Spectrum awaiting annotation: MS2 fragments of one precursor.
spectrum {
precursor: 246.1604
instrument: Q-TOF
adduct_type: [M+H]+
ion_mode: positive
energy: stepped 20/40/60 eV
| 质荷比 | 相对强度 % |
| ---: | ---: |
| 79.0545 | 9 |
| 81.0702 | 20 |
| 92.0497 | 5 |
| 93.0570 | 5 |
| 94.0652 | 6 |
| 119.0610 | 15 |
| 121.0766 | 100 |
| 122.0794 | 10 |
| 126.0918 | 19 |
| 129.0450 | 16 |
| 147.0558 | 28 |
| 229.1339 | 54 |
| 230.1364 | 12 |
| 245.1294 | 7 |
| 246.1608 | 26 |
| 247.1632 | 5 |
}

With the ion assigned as [M+H]+, the free molecule has mass 246.1604 - 1.0073 = 245.1531.
Note: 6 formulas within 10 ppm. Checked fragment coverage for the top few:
C14H19N3O +1.3 ppm, 89%
C11H20FN3O2 -3.4 ppm, 19%
C7H16FN9 +7.6 ppm, 69%
C14H19N3O (+1.3 ppm, RDBE 7) gives the best fit to the product ions.
Fragment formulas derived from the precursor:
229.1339 C14H17N2O+, loss of ammonia (H3N)
147.0558 C8H7N2O+, loss of C6H13N
126.0918 C7H12NO+, loss of C7H8N2
121.0766 C7H9N2+, loss of C7H11NO
81.0702 C6H9+, loss of C8H11N3O
In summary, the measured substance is NC1CCCC(C(=O)N2CCc3ccncc32)C1, of composition C14H19N3O.
